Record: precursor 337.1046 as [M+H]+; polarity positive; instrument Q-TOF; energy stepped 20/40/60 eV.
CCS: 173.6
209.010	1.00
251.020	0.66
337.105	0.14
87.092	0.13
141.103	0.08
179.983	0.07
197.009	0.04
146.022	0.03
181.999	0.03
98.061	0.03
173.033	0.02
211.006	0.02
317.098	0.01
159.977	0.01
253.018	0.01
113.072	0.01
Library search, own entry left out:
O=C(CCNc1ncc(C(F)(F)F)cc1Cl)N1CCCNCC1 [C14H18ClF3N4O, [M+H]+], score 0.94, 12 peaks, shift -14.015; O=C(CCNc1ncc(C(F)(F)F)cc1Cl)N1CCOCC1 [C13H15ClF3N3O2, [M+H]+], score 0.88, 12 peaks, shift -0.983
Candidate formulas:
C13H16ClF3N4O (+2.5 ppm), C13H16N6O3S (-9.3 ppm), C13H22ClN2O4P (-9.7 ppm); 90 CHNOPSFCl formulas within 10 ppm
What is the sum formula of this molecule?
C13H16ClF3N4O
Output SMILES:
O=C(CCNc1ncc(C(F)(F)F)cc1Cl)N1CCNCC1
Which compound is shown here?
3-{[3-chloro-5-(trifluoromethyl)pyridin-2-yl]amino}-1-(piperazin-1-yl)propan-1-one
